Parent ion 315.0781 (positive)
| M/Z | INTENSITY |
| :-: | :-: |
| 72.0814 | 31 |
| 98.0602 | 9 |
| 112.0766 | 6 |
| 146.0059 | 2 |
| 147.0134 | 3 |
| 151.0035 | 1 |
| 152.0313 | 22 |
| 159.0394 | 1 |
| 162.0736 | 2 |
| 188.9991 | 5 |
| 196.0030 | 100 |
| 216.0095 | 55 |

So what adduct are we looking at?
[M+H]+
Which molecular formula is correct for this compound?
C14H13F3N2OS
Identify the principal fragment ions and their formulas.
216.0095 C9H5F3NS+; 196.0030 C9H4F2NS+; 72.0814 C4H10N+
Give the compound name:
2-{[4-cyano-3-(trifluoromethyl)phenyl]sulfanyl}-N-cyclopropyl-N-methylacetamide
Molecular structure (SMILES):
CN(C(=O)CSc1ccc(C#N)c(C(F)(F)F)c1)C1CC1
Instrument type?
Bruker timsTOF Pro 2
Collision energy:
40 eV
CCS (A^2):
166.3
